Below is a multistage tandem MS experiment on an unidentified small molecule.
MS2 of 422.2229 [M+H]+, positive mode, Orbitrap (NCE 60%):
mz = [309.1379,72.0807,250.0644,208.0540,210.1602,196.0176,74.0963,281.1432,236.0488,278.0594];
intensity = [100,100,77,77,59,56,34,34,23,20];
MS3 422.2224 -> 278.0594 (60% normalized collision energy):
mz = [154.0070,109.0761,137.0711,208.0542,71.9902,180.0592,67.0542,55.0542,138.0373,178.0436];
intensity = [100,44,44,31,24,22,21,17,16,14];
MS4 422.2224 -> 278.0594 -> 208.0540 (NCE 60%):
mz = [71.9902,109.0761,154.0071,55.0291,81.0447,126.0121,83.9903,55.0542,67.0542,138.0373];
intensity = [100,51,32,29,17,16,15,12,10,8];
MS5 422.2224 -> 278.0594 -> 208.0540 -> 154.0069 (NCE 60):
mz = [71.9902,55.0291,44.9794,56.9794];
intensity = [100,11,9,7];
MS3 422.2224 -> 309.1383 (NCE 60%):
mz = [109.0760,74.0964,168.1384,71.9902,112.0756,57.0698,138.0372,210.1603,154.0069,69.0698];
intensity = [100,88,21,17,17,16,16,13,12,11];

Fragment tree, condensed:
C20H32N5O3S+ -(C8H20N2)-> C12H12N3O3S+ -(C3H2O2)-> C9H10N3OS+ -(C4H6)-> C5H4N3OS+
C20H32N5O3S+ -(C6H11NO)-> C14H21N4O2S+
1. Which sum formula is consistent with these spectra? C20H31N5O3S
2. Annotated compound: N-BUTYL-1-[4-ACETAMIDO-5-(PYRROLIDINE-1-CARBONYL)-1,3-THIAZOL-2-YL]PIPERIDINE-4-CARBOXAMIDE
3. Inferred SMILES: CCCCNC(=O)C1CCN(c2nc(NC(C)=O)c(C(=O)N3CCCC3)s2)CC1
